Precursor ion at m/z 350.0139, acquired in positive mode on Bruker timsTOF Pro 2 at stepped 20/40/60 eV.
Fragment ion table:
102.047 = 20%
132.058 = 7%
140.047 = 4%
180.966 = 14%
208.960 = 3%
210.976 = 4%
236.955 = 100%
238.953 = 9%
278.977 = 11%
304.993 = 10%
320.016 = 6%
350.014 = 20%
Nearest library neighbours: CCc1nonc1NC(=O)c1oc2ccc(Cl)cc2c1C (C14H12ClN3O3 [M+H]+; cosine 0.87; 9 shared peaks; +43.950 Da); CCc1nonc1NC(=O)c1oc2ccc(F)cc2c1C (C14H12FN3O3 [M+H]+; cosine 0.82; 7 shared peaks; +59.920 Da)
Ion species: [M+H]+
Write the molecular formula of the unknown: C14H12BrN3O3
Fragment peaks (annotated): 236.955 C10H6BrO2+, 210.976 C9H8BrO+, 180.966 C8H6Br+, 140.047 C5H6N3O2+, 102.047 C8H6+
How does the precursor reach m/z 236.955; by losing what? C4H7N3O
Elucidated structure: N(C(=O)c1oc2ccc(Br)cc2c1C)c1nonc1CC
